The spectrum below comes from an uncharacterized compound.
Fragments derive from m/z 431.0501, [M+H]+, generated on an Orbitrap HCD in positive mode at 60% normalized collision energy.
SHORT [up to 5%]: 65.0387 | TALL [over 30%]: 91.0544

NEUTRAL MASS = 430.0429
FORMULA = C22H15BrN4O
RDBE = 17
GROUPS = benzene ring; pyrimidine; aryl bromide
SMILES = O=c1c2ccccc2n2c(-c3ccc(Br)cc3)nnc2n1Cc1ccccc1
